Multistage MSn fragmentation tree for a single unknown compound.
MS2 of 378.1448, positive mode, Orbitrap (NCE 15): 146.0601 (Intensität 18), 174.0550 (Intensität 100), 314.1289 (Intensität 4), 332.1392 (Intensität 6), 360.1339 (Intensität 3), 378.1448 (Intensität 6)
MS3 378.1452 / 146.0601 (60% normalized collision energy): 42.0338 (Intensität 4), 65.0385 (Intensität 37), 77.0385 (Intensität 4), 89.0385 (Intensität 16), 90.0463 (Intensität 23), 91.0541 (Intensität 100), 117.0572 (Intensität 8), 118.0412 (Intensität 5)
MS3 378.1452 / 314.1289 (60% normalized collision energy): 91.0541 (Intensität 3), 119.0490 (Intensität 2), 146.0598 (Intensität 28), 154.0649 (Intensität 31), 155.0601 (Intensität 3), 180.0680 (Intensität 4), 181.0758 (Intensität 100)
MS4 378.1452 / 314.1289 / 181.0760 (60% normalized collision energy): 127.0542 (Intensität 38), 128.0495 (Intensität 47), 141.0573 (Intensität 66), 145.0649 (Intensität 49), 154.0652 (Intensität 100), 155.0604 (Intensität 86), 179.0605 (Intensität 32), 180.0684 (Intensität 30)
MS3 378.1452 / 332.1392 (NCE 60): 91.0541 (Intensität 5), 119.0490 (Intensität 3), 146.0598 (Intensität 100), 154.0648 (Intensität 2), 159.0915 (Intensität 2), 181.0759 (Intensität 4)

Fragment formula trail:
C21H20N3O4+, minus C12H12N2O3 gives C9H8NO+
C21H20N3O4+, minus CH4O3 gives C20H16N3O+, minus C8H7NO gives C12H9N2+
C21H20N3O4+, minus CH2O2 gives C20H18N3O2+
adduct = [M+H]+
formula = C21H19N3O4
smiles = c12ccccc1CN(CC(=O)NC(Cc1c[nH]c3ccccc13)C(=O)O)C2=O
